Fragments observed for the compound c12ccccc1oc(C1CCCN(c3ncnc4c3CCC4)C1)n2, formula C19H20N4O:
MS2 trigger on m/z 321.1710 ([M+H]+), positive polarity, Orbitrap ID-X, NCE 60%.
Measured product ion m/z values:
70.0647  15 C4H8N+
91.0538  5
121.0758  4 C7H9N2+
132.0439  3 C8H6NO+
132.0804  9 C9H10N+
136.0866  11 C7H10N3+
146.0595  3 C9H8NO+
148.0866  10 C8H10N3+
158.0596  5 C10H8NO+
158.0964  3 C11H12N+
160.0753  4 C10H10NO+
162.1023  7 C9H12N3+
171.0676  4
172.0758  5 C11H10NO+
174.1026  5 C10H12N3+
175.1229  3 C11H15N2+
186.0913  100 C12H12NO+
202.1339  17 C12H16N3+
321.1718  19 C19H21N4O+
